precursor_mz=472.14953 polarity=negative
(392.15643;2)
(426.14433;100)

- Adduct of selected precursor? [M+HCOO]-
- Elemental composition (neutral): C18H23F6N3S
- Formula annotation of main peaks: 426.14433 C18H22F6N3S-
- Give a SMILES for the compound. CN(C)C1CCCCC1NC(=S)NCc1cc(C(F)(F)F)cc(C(F)(F)F)c1
- MS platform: Orbitrap ID-X
- Which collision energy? NCE 20%
